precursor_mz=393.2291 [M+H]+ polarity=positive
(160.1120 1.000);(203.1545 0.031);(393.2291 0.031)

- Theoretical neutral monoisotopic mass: 392.2212
- Formula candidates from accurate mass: C17H33ClF4N2O (+0.2 ppm), C20H37FO2S2 (-0.2 ppm), C23H28N4O2 (+1.5 ppm), C18H29ClN8 (+3.7 ppm); 29 CHNOPSFCl formulas within 5 ppm
- Formula: C23H28N4O2
- What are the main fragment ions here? 203.1545 C13H19N2+; 160.1120 C11H14N+
- Canonical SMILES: CCn1c(CN(C)C2CCCN(c3ccccc3)C2)nc2cc(C(=O)O)ccc21
- Which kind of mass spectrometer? Orbitrap ID-X
- Which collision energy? NCE 20
